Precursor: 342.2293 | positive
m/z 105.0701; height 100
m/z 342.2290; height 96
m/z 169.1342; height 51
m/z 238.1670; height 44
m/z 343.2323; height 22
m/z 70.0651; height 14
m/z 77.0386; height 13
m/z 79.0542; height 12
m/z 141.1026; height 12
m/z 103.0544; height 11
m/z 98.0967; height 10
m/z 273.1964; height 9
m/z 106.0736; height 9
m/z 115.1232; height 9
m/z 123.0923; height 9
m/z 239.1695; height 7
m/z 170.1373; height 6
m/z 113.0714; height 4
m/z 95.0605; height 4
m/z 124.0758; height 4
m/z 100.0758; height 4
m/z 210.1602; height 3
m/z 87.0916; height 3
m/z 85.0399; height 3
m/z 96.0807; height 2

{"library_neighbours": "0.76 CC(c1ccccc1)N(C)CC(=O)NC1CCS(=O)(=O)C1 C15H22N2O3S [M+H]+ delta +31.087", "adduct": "[M+H]+", "neutral_mass": "341.2216", "formula": "C19H27N5O", "fragments": "238.1670 C11H20N5O+, 169.1342 C9H17N2O+, 105.0701 C8H9+", "diagnostic_ions": "77.0386 = phenyl; 70.0651 = pyrrolinium (proline/pyrrolidine immonium)", "smiles": "n1ccn(CCC(=O)N(CC)C2CCN(C(C)c3ccccc3)C2)n1", "name": "N-ethyl-N-[1-(1-phenylethyl)pyrrolidin-3-yl]-3-(1H-1,2,3-triazol-1-yl)propanamide", "instrument": "Bruker timsTOF Pro 2", "collision_energy": "stepped 20/40/60 eV", "ccs": "177.1"}
